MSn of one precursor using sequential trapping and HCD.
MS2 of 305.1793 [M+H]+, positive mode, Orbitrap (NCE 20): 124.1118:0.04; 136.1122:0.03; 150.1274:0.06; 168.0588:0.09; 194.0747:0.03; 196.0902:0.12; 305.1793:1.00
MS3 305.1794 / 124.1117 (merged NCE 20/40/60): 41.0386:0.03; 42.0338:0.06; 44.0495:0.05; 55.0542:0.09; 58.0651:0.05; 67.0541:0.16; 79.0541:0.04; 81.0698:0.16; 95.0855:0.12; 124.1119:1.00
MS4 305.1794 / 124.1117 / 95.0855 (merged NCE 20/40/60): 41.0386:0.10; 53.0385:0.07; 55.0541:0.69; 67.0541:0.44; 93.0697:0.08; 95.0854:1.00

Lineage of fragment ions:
C16H25N4S+, minus C8H11N3S gives C8H14N+, minus CH3N gives C7H11+
1. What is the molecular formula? C16H24N4S
2. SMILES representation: n1c(C)cc(N2CC(N3CC4CCCC4C3)C2)nc1SC
